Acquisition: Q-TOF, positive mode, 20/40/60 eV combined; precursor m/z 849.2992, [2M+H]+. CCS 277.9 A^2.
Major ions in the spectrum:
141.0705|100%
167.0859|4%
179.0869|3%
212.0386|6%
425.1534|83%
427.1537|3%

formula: C23H24N2O4S
smiles: CCNS(=O)(=O)c1cccc(C(=O)N2CC(OCc3cccc4ccccc34)C2)c1
